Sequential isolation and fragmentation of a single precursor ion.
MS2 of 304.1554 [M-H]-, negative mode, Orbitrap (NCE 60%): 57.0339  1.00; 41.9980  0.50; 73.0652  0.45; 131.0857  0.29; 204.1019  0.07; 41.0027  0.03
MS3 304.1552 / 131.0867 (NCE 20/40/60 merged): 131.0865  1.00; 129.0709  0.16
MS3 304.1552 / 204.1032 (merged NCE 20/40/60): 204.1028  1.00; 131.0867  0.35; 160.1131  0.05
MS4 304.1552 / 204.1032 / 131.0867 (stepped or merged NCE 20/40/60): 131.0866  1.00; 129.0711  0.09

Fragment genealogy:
C17H22NO4-, minus C7H11NO4 gives C10H11-
C17H22NO4-, minus C5H8O2 gives C12H14NO2-, minus C2H3NO2 gives C10H11-
formula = C17H23NO4
smiles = Cc1ccc(C2CN(C(=O)OC(C)(C)C)CC2C(=O)O)cc1
